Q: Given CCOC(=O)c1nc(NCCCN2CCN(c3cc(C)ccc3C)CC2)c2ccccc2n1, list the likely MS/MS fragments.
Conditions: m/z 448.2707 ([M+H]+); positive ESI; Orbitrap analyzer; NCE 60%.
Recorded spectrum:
258.1237 <0.092>(C14H16N3O2+) 231.1855 <0.075>(C15H23N2+) 203.1542 <0.117>(C13H19N2+) 202.0972 <0.101>(C11H12N3O+) 188.1305 <0.047>(C12H16N2+) 186.1023 <1.000>(C11H12N3+) 184.0867 <0.025>(C11H10N3+) 160.1118 <0.088>(C11H14N+) 158.0709 <0.193>(C9H8N3+) 147.0551 <0.027>(C8H7N2O+) 131.0600 <0.024>(C8H7N2+) 70.0648 <0.105>(C4H8N+)
